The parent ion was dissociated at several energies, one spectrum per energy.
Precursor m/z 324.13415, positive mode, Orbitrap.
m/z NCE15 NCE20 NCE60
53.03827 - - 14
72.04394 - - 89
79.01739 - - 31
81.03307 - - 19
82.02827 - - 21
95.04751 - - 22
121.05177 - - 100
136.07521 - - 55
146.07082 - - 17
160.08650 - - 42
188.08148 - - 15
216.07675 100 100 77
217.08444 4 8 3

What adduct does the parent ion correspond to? [M+H]+. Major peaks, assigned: 216.07675 C11H10N3O2+, 188.08148 C10H10N3O+, 160.08650 C9H10N3+, 146.07082 C8H8N3+, 95.04751 C4H5N3+, 81.03307 C5H5O+, 79.01739 C5H3O+, 53.03827 C4H5+. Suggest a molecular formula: C18H17N3O3. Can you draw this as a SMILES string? Cc1ccccc1OCc1ccc(-c2nc(C#N)c(N(C)C)o2)o1.
